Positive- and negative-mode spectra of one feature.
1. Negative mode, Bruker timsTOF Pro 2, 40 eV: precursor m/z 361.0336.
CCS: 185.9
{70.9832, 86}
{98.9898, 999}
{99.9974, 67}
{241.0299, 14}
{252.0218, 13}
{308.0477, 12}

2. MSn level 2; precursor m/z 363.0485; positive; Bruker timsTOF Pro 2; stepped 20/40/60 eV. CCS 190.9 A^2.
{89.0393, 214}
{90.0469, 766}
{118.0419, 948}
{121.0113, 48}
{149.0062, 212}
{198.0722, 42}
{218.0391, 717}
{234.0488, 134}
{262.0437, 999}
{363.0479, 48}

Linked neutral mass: 362.0409 from 361.0336 as [M-H]-; 362.0412 from 363.0485 as [M+H]+
formula: C16H12ClFN4OS
fragments: from the [M+H]+ precursor, 234.0488 C13H10ClFN+; 218.0391 C10H8N3OS+; 198.0722 C13H9FN+
smiles: O=C(Nc1cc(Cl)ccc1F)c1ccc(CSc2nnc[nH]2)cc1
